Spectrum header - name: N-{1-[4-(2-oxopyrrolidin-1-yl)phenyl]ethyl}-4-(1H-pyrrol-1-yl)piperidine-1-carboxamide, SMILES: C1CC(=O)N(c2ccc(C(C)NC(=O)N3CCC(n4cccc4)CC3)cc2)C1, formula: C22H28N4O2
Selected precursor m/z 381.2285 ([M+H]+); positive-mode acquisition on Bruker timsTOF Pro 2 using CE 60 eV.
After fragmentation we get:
[106.0653,70]
[118.0655,77]
[120.0811,343]
[132.0817,223]
[133.0893,145]
[144.0813,74]
[170.0970,286]
[188.1076,1000]
Collision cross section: 198.8
